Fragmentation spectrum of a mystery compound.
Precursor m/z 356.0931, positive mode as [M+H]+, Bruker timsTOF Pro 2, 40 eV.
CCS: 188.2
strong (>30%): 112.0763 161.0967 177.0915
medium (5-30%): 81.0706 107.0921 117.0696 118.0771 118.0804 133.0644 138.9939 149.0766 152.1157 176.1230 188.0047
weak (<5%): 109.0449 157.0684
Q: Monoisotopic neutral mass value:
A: 355.0854
Q: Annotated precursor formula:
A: C17H17F3NO2S+
Q: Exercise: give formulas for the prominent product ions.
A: 118.0771 C9H10+, 117.0696 C9H9+
Q: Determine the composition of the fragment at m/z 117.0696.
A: C9H9+
Q: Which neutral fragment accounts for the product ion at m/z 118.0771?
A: C8H7F3NO2S
Q: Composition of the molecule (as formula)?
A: C17H16F3NO2S
Q: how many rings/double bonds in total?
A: 9
Q: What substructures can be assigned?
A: sulfonamide; benzene ring; trifluoromethyl
Q: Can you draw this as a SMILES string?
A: O=S(=O)(NCC1Cc2ccccc21)c1ccc(CC(F)(F)F)cc1
